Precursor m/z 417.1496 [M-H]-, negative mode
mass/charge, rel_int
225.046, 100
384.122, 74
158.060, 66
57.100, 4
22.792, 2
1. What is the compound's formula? C21H26N2O5S
2. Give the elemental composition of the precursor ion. C21H25N2O5S-
3. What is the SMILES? COCC(NC(=O)c1cccc(S(=O)(=O)N(C)c2ccccc2)c1)C1CCCO1
4. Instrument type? Bruker timsTOF Pro 2
5. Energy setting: 40 eV
6. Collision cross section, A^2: 216.3
